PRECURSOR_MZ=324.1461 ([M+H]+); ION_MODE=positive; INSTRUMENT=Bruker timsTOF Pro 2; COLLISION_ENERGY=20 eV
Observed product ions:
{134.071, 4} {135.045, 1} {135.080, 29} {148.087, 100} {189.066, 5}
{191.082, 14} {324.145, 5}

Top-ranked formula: C17H17N5O2
What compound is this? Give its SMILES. COc1ccc(-c2nnc(CN3CCc4cncnc4C3)o2)cc1
